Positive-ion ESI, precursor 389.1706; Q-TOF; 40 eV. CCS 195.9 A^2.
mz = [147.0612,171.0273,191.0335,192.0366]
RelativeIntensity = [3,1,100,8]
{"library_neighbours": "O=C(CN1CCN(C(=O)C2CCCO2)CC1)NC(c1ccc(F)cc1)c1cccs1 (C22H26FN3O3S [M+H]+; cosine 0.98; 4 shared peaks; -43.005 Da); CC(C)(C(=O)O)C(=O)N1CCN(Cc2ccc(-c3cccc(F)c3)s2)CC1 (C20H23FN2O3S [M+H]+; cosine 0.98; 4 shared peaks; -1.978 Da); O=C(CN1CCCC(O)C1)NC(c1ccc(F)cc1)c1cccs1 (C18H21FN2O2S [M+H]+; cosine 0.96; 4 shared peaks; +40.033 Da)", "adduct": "[M+H]+", "formula": "C21H25FN2O2S", "fragments": "191.0335 C11H8FS+", "rdbe": "10", "smiles": "O=C(CN1CCOC2CCCCC21)NC(c1ccc(F)cc1)c1cccs1", "name": "N-[(4-fluorophenyl)(thiophen-2-yl)methyl]-2-(octahydro-2H-1,4-benzoxazin-4-yl)acetamide"}
